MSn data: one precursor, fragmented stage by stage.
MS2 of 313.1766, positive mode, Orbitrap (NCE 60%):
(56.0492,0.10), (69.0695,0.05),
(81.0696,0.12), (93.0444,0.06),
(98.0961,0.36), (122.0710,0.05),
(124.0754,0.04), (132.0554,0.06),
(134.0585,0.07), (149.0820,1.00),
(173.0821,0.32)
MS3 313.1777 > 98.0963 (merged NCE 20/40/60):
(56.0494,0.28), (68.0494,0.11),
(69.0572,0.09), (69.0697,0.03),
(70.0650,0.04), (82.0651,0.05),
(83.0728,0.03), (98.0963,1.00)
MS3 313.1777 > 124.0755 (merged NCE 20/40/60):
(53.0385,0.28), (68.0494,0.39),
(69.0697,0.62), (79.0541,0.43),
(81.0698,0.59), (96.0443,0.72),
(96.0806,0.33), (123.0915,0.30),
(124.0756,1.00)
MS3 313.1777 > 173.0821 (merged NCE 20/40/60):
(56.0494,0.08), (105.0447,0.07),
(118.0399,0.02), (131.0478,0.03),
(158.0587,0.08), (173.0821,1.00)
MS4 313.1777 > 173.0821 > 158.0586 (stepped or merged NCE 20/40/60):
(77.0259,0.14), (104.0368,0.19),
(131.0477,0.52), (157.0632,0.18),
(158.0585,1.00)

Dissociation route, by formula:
C16H21N6O+ -(C10H9N5O)-> C6H12N+
C16H21N6O+ -(C9H11N5)-> C7H10NO+
C16H21N6O+ -(C7H12N2O)-> C9H9N4+ -(CH3)-> C8H6N4+
adduct	[M+H]+
formula	C16H20N6O
class	N-acylpiperidines
smiles	CC1CCN(C(=O)CC#N)CC1N(C)c1ncnc2[nH]ccc12
name	Tofacitinib
